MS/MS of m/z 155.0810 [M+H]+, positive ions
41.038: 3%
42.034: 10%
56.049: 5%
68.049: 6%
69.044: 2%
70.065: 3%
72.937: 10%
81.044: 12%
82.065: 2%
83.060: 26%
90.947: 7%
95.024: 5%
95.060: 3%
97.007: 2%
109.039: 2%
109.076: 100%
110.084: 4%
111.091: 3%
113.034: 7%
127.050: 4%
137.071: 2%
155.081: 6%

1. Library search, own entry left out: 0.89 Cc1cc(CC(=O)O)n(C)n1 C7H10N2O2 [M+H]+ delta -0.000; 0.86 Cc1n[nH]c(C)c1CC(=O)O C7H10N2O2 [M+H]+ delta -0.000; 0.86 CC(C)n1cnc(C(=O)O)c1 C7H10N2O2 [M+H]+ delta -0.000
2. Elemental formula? C7H10N2O2
3. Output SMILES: CCc1nn(C)cc1C(=O)O
4. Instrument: Orbitrap ID-X
5. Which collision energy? NCE 45
